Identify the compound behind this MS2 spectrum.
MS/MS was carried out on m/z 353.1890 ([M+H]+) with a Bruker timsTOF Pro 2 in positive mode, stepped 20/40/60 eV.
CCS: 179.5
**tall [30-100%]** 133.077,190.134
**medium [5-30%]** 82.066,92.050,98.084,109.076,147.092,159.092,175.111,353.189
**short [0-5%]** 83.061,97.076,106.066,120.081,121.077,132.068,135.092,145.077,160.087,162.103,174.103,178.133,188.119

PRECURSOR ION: C19H22FN6+
FRAGMENTS: 190.134 C11H16N3+, 133.077 C8H9N2+, 109.076 C6H9N2+, 92.050 C6H6N+, 82.066 C5H8N+
FORMULA: C19H21FN6
GROUPS: tertiary amine; aniline nitrogen; benzene ring; pyridine; piperazine; pyrimidine; aryl fluoride
SMILES: CN1CCN(c2ncccc2CNc2ncnc3c(F)cccc23)CC1
